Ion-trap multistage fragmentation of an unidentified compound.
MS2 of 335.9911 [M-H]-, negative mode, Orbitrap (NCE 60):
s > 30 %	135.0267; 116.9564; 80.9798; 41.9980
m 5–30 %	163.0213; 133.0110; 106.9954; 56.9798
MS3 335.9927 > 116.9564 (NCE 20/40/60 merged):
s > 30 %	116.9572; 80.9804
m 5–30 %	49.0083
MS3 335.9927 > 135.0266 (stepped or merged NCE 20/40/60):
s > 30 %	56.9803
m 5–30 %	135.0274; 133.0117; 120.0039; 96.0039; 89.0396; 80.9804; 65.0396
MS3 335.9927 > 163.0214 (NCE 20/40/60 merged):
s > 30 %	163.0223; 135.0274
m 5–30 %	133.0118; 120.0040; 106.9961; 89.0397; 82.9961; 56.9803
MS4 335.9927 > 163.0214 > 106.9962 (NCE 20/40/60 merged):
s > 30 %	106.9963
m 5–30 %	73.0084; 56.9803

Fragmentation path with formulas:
C15H11ClNO2S2- -(C11H9NO2S)-> C4H2ClS-
C15H11ClNO2S2- -(C7H4ClNO2S)-> C8H7S-
C15H11ClNO2S2- -(C6H4ClNOS)-> C9H7OS- -(C3H4O)-> C6H3S-
1. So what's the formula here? C15H12ClNO2S2
2. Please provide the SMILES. c1ccc(C(CNC(=O)c2ccc(Cl)s2)c2ccco2)s1
